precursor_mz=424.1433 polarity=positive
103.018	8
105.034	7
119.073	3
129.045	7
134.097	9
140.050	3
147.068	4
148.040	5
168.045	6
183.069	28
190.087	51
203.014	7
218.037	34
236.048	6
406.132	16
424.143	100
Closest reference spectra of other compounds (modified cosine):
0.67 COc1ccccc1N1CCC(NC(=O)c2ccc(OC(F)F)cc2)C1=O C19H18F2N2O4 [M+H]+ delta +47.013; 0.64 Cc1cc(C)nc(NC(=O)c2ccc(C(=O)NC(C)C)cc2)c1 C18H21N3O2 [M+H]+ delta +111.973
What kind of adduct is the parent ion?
[M+H]+
Possible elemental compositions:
C23H22ClN3O3 (+2.5 ppm), C23H22ClF4N (-3.9 ppm), C15H29ClF2NO6P (-6.8 ppm); 190 CHNOPSFCl formulas within 10 ppm
MolecularFormula:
C23H22ClN3O3
Which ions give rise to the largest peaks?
406.132 C23H21ClN3O2+; 218.037 C12H9ClNO+; 190.087 C11H12NO2+; 168.045 C11H6NO+; 148.040 C8H6NO2+; 134.097 C9H12N+; 105.034 C7H5O+; 103.018 C7H3O+
Which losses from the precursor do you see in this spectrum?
H2O (water) to 406.132
Which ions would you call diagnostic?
105.034 = benzoyl
Output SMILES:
COc1ccc(-c2ccc(NC(=O)c3ccc(C(=O)NC(C)C)cc3)nc2)cc1Cl
MS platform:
Bruker timsTOF Pro 2
Which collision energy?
stepped 20/40/60 eV
CCS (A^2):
220.4
